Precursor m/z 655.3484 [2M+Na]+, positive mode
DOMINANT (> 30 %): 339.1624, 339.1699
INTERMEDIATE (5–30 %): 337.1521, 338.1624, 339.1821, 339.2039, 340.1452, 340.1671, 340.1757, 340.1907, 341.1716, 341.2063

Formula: C18H24N2O3
Precursor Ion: C36H48N4NaO6+
Instrument: Bruker timsTOF Pro 2
Collision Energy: 40 eV
Ccs: 248.8
